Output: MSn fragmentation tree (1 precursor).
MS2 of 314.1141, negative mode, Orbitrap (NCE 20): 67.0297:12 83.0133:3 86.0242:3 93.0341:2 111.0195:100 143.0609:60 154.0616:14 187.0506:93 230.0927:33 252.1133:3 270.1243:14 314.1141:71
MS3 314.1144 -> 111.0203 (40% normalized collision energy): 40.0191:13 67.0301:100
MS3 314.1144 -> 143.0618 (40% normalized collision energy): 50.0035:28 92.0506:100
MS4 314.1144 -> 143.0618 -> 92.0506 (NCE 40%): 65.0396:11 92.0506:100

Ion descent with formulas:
C16H16N3O4- -(C7H9NO4)-> C9H7N2- -(C3HN)-> C6H6N-
{"adduct": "[M-H]-", "formula": "C16H17N3O4", "smiles": "O=C(O)CC1CN(C(=O)c2cncn2-c2ccccc2)CCO1"}
